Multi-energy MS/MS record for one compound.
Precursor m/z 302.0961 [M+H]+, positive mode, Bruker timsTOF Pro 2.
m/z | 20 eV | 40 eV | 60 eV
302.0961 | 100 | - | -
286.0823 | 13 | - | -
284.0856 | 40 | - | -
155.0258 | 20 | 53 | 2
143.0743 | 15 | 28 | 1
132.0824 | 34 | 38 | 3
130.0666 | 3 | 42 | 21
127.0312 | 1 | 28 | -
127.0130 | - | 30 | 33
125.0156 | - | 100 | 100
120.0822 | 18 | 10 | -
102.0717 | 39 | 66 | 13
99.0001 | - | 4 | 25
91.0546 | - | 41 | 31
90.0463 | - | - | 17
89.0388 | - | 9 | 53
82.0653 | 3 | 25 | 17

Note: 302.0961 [C14H18ClFNO3+] is the top peak at low CE, replaced by 125.0156 [C7H6Cl+] once the energy is high.
- Fragmentation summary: 284.0856 C14H16ClFNO2+, 155.0258 C8H8ClO+, 143.0743 C7H10FNO+, 132.0824 C6H11FNO+, 130.0666 C6H9FNO+, 127.0312 C7H8Cl+, 125.0156 C7H6Cl+, 120.0822 C5H11FNO+
- Determine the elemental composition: C14H17ClFNO3
- Give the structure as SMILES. Cc1cc(OCC(=O)N2CC(F)CC2CO)ccc1Cl
